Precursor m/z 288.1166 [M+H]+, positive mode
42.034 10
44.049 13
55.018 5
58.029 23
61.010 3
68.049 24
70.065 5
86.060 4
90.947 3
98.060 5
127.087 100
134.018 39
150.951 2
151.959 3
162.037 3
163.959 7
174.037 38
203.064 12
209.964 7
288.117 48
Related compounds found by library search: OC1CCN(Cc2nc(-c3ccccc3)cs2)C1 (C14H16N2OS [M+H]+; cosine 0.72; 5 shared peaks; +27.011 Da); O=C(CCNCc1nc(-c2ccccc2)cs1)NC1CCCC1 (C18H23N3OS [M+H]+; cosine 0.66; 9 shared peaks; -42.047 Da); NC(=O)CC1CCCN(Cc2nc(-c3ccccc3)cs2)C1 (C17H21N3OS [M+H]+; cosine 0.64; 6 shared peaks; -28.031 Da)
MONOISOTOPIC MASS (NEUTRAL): 287.1092
Candidate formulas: C9H16F3N3O4 (+0.1 ppm), C15H17N3OS (+0.3 ppm), C7H21N5O3S2 (+2.6 ppm); 13 CHNOPSFCl formulas within 5 ppm
Formula: C15H17N3OS
The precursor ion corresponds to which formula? C15H18N3OS+
Substructures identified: amide, tertiary amine, benzene ring, thiazole
Molecular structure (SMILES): CNC(=O)C1CN(Cc2nc(-c3ccccc3)cs2)C1
Instrument: Orbitrap ID-X
Energy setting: NCE 20/30/60 merged
